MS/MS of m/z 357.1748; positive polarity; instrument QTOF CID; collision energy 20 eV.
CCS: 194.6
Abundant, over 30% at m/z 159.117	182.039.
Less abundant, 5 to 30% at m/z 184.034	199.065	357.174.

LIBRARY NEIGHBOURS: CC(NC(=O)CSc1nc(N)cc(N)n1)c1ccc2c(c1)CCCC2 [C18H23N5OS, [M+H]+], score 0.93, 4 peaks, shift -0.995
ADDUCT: [M+H]+
FORMULA: C19H24N4OS
PRECURSOR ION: C19H25N4OS+
GROUPS: amide, thioether, benzene ring, pyrimidine
SMILES: Cc1cc(N)nc(SCC(=O)NC(C)c2ccc3c(c2)CCCC3)n1
